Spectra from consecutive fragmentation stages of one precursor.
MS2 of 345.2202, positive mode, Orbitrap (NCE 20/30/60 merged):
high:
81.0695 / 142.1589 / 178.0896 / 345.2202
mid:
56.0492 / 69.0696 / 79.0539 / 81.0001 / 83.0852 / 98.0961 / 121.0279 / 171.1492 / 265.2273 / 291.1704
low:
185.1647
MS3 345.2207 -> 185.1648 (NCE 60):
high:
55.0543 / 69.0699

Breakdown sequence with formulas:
C17H33N2O3S+ -(C7H12O2S)-> C10H21N2O+
{"adduct": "[M+H]+", "formula": "C17H32N2O3S", "smiles": "CC1CCCCC1CCNC(=O)NC1CCCC(S(C)(=O)=O)C1"}
